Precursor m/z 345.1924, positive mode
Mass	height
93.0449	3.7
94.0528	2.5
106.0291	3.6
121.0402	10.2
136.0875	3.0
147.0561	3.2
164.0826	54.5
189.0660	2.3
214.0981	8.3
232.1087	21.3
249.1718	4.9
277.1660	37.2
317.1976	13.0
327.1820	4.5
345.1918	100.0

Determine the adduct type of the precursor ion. [M+H]+. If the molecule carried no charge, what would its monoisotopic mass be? 344.1848. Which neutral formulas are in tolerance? C17H32Cl2F2 (+0.6 ppm), C18H24N4O3 (+0.8 ppm), C16H29N2O4P (-4.0 ppm), C12H29ClN4O5 (+7.2 ppm), C13H30FN2O5P (-7.3 ppm); 44 CHNOPSFCl formulas within 10 ppm. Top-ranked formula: C18H24N4O3. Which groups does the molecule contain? amide, lactam, pyridine, piperazine. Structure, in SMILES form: CC(C)CC1C(=O)NCCN1C(=O)c1ccnc(NC(=O)C2CC2)c1. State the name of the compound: N-{4-[2-(2-methylpropyl)-3-oxopiperazine-1-carbonyl]pyridin-2-yl}cyclopropanecarboxamide. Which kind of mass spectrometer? Bruker timsTOF Pro 2. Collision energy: stepped 20/40/60 eV. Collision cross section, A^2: 188.0.
